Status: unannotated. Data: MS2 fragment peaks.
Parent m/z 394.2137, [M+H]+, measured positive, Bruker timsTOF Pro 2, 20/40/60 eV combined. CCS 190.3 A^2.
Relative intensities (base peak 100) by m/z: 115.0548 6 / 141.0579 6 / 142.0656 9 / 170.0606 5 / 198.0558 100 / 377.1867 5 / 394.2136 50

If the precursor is [M+H]+, then M = 394.2137 - 1.0073 = 393.2064 Da.
Note: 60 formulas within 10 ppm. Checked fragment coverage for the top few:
C23H27N3O3 +3.0 ppm, 100%
C18H28ClN7O +5.2 ppm, 100%
C17H28N7O2P +5.6 ppm, 100%
Fragment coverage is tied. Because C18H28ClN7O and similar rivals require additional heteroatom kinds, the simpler C23H27N3O3 is chosen (+3.0 ppm; RDBE 12).
What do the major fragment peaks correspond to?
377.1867 C23H25N2O3+, loss of ammonia (H3N)
198.0558 C12H8NO2+, loss of C11H20N2O
170.0606 C11H8NO+, loss of C12H20N2O2
142.0656 C10H8N+, loss of C13H20N2O3
141.0579 C10H7N+, loss of C13H21N2O3
Which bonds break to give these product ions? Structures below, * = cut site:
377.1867 *C(=O)CC1CCC2CN(C(=O)c3ccc(Oc4cccnc4)cc3)CCC2C1
198.0558 *C(=O)c1ccc(Oc2cccnc2)cc1
170.0606 *c1ccc(Oc2cccnc2)cc1
Spectrum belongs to 2-{2-[4-(pyridin-3-yloxy)benzoyl]-decahydroisoquinolin-6-yl}acetamide (C23H27N3O3); structure given as NC(=O)CC1CCC2CN(C(=O)c3ccc(Oc4cccnc4)cc3)CCC2C1.
